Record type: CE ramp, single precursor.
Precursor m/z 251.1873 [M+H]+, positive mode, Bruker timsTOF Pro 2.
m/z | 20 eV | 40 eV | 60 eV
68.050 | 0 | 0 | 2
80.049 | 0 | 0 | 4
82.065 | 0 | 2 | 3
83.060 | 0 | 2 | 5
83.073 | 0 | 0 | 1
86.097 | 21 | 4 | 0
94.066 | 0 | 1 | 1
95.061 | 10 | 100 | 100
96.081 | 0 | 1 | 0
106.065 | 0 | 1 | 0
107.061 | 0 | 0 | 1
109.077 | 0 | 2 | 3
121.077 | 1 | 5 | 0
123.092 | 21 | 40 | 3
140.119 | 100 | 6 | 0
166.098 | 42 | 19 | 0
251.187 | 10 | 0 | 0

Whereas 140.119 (C7H14N3+) is the most intense fragment under gentle conditions, 95.061 (C5H7N2+) prevails under harsh ones.
Major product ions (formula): 166.098 C8H12N3O+, 140.119 C7H14N3+, 123.092 C7H11N2+, 95.061 C5H7N2+, 86.097 C5H12N+
Which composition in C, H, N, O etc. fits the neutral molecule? C13H22N4O
Structure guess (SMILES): Cc1[nH]ncc1CCCNC(=O)NC1CCCC1
